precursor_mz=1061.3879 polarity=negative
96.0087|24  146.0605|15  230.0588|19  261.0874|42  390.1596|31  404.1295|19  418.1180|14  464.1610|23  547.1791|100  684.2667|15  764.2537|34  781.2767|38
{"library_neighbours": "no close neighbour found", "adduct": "[M-H]-", "neutral_mass": "1062.3939", "formula": "C49H62N10O13S2", "fragments": "464.1610 C20H26N5O6S-; 146.0605 C9H8NO-; 96.0087 C4H2NO2-", "rdbe": "24", "smiles": "C(=O)(CNC(=O)C(CCSC)NC(=O)C(Cc1ccc(O)cc1)NC(=O)C(N)CC(=O)O)NC(Cc1c[nH]c2ccccc12)C(=O)NC(CCSC)C(=O)NC(CC(=O)O)C(=O)NC(Cc1ccccc1)C(N)=O", "instrument": "Orbitrap ID-X", "collision_energy": "30% (normalized)"}
